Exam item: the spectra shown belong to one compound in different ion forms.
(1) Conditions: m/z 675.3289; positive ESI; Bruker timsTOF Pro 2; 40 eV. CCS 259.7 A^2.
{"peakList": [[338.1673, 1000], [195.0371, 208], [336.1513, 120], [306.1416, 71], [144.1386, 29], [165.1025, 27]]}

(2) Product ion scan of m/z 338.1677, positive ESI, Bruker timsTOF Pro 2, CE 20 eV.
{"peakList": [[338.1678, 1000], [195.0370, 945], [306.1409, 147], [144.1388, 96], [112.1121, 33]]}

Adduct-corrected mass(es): 337.1608 from 675.3289 as [2M+H]+, 337.1604 from 338.1677 as [M+H]+.
Q: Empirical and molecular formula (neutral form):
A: C17H21F2N3O2
Q: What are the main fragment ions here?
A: from the [M+H]+ precursor, 306.1409 C16H18F2N3O+, 195.0370 C9H5F2N2O+, 144.1388 C8H18NO+, 112.1121 C7H14N+
Q: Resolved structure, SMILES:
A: COC1CCN(C(=O)c2ccc3[nH]c(C(F)F)nc3c2)CC1(C)C
